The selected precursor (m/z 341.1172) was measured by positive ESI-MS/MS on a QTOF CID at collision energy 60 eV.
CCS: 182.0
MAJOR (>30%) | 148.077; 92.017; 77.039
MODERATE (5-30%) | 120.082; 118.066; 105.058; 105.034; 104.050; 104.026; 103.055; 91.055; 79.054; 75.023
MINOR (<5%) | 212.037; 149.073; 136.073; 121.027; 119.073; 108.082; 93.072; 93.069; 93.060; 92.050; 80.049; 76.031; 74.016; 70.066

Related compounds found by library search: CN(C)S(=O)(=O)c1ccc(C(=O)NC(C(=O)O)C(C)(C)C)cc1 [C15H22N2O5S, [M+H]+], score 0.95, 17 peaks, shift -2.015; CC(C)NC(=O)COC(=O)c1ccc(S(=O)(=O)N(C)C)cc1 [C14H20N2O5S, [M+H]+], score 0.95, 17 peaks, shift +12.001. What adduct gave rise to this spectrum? [M+H]+. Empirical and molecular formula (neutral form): C15H20N2O5S. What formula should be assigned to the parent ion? C15H21N2O5S+. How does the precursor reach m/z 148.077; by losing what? C6H11NO4S. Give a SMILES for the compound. CN(C)S(=O)(=O)c1ccc(C(=O)N(CCC(=O)O)C2CC2)cc1.
